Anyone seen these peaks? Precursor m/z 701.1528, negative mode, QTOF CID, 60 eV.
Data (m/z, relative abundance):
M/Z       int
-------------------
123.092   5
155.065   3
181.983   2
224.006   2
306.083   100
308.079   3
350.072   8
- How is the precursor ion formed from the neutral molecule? [2M-H]-
- Write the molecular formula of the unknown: C16H18ClN3O2S
- What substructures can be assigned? carboxylic acid; benzene ring; piperidine; aryl chloride
- Identify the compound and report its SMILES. CC1CC(C(=O)O)CN(c2nnc(Cc3ccc(Cl)cc3)s2)C1
